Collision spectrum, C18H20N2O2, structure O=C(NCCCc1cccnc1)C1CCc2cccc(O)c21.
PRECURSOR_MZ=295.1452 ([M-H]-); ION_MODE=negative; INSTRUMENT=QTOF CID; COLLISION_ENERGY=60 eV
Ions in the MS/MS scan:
strong (>30%): 133.066 131.051 130.043
medium (5-30%): 103.055 102.047
weak (<5%): 159.046 156.046 107.050
CCS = 170.0
